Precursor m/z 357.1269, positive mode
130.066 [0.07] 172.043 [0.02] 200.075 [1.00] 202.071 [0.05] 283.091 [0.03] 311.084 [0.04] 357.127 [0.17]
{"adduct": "[M+H]+", "candidate_formulas": "C19H20N2O3S (+0.4 ppm), C27H16O (-1.4 ppm), C15H24F3O2PS (+2.7 ppm), C17H17FN6S (-6.5 ppm), C14H18F2N6OS (-9.7 ppm); 97 CHNOPSFCl formulas within 10 ppm", "formula": "C19H20N2O3S", "precursor_ion": "C19H21N2O3S+", "fragments": "311.084 C17H15N2O2S+, 283.091 C16H15N2OS+, 200.075 C9H14NO2S+, 130.066 C9H8N+", "neutral_losses": "C2H6O (ethanol) to 311.084", "diagnostic_ions": "130.066 = indolylmethyl (quinolinium)", "groups": "ester; amide; benzene ring; indole; thiophene", "smiles": "c1(C)c(C)sc(NC(=O)Cc2c[nH]c3ccccc23)c1C(=O)OCC", "instrument": "Bruker timsTOF Pro 2", "collision_energy": "20 eV", "ccs": "202.8"}
